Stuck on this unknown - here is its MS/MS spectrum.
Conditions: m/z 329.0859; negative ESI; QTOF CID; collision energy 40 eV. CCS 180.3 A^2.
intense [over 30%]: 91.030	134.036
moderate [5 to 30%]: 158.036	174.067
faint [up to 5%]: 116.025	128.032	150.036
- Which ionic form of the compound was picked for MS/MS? [M-H]-
- Neutral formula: C16H12F2N4O2
- Assigned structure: N#Cc1c[nH]c(C(=O)NC2CC(=O)N(c3c(F)cccc3F)C2)c1
- Identify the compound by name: 4-cyano-N-[1-(2,6-difluorophenyl)-5-oxopyrrolidin-3-yl]-1H-pyrrole-2-carboxamide
